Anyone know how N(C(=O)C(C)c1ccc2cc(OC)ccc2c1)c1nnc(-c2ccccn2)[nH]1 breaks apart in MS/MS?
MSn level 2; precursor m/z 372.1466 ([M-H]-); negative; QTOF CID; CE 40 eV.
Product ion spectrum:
186.0421	38
170.0736	17
169.0659	10
160.0628	100
